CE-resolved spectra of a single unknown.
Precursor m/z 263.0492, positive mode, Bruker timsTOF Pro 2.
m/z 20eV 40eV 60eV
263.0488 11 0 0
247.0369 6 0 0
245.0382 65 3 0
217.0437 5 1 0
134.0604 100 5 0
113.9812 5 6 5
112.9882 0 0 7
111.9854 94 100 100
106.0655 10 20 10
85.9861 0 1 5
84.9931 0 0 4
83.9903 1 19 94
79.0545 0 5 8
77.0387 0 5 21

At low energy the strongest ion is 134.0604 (C8H8NO+), but at high energy 111.9854 (C4H2NOS+) outgrows it.
{"adduct": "[M+H]+", "fragments": "245.0382 C12H9N2O2S+; 134.0604 C8H8NO+; 111.9854 C4H2NOS+; 106.0655 C7H8N+; 83.9903 C3H2NS+; 77.0387 C6H5+", "formula": "C12H10N2O3S", "smiles": "n1cscc1C(=O)Nc1ccc(C)c(C(=O)O)c1"}
